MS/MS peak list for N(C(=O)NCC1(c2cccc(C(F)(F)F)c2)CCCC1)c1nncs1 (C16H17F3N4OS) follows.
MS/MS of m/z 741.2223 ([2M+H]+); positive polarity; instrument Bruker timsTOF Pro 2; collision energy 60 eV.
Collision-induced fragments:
- 102.013/100 [C2H4N3S+]
- 103.011/4
- 104.008/4
- 250.104/13 [C14H14F2NO+]
